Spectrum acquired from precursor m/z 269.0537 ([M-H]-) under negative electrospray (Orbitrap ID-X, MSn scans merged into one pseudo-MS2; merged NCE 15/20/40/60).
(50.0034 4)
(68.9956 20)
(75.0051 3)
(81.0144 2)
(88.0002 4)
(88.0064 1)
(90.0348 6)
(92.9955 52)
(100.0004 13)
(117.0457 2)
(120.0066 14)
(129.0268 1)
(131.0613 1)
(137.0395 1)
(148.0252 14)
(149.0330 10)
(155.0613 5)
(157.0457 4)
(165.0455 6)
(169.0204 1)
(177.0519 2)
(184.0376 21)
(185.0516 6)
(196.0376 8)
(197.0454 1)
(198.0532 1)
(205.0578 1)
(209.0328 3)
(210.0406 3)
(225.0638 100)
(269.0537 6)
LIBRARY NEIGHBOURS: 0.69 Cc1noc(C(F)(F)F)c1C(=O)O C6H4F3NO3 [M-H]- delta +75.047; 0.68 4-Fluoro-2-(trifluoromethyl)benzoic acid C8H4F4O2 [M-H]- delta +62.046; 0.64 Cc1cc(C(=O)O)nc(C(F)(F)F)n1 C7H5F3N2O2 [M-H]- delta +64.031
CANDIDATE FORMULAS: C10H6N8O2 (-1.5 ppm), C12H9F3N2O2 (-2.4 ppm), C7H15N2O7P (-2.6 ppm); 17 CHNOPSFCl formulas within 5 ppm
FORMULA: C12H9F3N2O2
FRAGMENTS: 225.0638 C11H8F3N2-; 196.0376 C10H5F3N-; 185.0516 C11H6FN2-; 165.0455 C11H5N2-; 155.0613 C10H7N2-; 149.0330 C5H4F3N2-; 148.0252 C5H3F3N2-; 68.9956 CF3-
SMILES: OC(=O)c1c(C)nn(-c2ccccc2)c1C(F)(F)F
